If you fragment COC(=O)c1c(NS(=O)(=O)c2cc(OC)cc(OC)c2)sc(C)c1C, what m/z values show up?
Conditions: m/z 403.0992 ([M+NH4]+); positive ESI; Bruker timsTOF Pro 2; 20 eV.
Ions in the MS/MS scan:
{153.0268, 344}|{185.0515, 1000}|{195.9755, 27}|{343.0132, 57}|
{354.0497, 107}|{354.0556, 193}|{355.0464, 480}
CCS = 275.6
